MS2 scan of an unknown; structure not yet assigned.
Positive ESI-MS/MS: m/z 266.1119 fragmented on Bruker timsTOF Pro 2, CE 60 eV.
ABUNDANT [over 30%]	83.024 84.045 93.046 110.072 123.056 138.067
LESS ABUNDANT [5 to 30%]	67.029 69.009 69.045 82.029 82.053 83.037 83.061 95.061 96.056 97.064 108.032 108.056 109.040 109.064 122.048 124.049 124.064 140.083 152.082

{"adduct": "[M+H]+", "precursor_ion": "C10H15F3N3O2+", "formula": "C10H14F3N3O2", "rdbe": "4", "groups": "alcohol, methoxy, aniline nitrogen, pyrimidine, trifluoromethyl", "smiles": "COc1cc(C)nc(NCCC(O)C(F)(F)F)n1"}
